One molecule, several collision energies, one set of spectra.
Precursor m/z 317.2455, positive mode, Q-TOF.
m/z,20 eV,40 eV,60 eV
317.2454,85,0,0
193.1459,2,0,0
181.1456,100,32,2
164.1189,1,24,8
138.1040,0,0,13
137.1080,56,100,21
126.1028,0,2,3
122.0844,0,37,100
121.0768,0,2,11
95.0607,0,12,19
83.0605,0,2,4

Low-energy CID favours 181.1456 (C9H17N4+), whereas high-energy CID favours 122.0844 (C7H10N2+).
Adduct	[M+H]+
Formula	C17H28N6
Smiles	CC(C)c1nc2n(n1)CC(NCc1c[nH]nc1C(C)(C)C)CC2
